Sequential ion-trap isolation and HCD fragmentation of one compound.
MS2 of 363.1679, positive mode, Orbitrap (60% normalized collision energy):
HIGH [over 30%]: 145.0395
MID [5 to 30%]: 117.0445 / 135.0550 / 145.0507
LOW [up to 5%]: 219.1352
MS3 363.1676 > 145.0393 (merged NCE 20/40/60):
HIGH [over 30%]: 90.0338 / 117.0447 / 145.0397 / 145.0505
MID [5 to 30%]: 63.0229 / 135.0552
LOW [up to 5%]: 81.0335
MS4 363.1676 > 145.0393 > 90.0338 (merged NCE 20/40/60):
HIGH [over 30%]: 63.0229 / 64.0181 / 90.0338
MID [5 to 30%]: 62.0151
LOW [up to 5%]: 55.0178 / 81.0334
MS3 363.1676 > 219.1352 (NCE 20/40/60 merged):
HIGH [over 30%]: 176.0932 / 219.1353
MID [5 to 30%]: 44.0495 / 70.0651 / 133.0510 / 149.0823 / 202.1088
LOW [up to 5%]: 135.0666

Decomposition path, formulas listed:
C18H19N8O+ -(C10H14N6)-> C8H5N2O+ -(C2HNO)-> C6H4N+
C18H19N8O+ -(C8H4N2O)-> C10H15N6+
Question: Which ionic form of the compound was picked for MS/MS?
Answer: [M+H]+
Question: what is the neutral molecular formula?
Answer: C18H18N8O
Question: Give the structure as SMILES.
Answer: Cn1ncc2c(N3CCN(C(=O)c4ccc5nc[nH]c5c4)CC3)ncnc21
